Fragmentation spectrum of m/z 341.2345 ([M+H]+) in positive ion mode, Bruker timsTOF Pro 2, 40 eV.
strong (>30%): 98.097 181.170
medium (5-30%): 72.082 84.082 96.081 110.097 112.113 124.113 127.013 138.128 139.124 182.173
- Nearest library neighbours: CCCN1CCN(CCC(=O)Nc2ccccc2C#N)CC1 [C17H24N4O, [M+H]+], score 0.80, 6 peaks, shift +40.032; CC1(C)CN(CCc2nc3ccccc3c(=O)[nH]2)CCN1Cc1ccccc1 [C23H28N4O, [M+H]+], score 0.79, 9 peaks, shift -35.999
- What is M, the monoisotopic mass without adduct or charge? 340.2263
- Top-ranked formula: C20H28N4O
- Precursor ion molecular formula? C20H29N4O+
- Annotate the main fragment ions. 181.170 C11H21N2+; 112.113 C7H14N+; 98.097 C6H12N+
- Please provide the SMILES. CC1CN(Cc2nc3ccccc3c(=O)n2C)CCN(C2CCC2)C1
